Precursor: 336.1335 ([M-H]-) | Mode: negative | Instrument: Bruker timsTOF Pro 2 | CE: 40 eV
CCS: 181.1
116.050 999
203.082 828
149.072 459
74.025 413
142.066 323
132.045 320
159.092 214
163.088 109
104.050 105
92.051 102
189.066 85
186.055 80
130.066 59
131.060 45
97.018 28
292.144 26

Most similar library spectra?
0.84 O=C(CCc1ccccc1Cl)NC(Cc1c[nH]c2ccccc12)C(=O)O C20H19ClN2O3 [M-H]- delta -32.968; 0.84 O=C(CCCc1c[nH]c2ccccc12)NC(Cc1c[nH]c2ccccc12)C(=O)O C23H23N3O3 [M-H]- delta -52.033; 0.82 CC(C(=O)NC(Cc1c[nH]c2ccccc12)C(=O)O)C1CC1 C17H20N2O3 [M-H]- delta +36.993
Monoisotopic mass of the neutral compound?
337.1426
Which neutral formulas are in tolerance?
C19H22ClF2N (-0.3 ppm), C11H23N5O5S (-3.6 ppm), C19H19N3O3 (-5.5 ppm), C10H23F3N3O4P (+8.7 ppm); 48 CHNOPSFCl formulas within 10 ppm
Which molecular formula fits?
C19H19N3O3
Which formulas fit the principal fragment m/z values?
203.082 C11H11N2O2-; 163.088 C9H11N2O-; 159.092 C10H11N2-; 149.072 C8H9N2O-; 142.066 C10H8N-; 132.045 C8H6NO-; 116.050 C8H6N-; 74.025 C2H4NO2-
Can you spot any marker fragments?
74.025 = glycinate
Identity:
3-(1H-indol-3-yl)-2-[3-(pyridin-2-yl)propanamido]propanoic acid
What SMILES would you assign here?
c1ccnc(CCC(=O)NC(Cc2c[nH]c3ccccc23)C(=O)O)c1
